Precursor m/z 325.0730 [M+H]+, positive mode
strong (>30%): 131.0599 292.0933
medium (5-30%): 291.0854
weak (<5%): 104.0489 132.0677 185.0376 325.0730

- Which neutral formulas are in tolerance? C14H11F3N4S (+0.2 ppm), C13H13ClF4N2O (+1.5 ppm), C13H18F2O3S2 (-2.5 ppm), C18H13ClN2O2 (-2.6 ppm); 47 CHNOPSFCl formulas within 5 ppm
- Molecular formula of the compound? C14H11F3N4S
- Fragment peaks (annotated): 131.0599 C8H7N2+
- SMILES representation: Cc1cc(C(F)(F)F)nc(SCc2nc3ccccc3[nH]2)n1
- MS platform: Orbitrap ID-X
- Collision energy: NCE 45
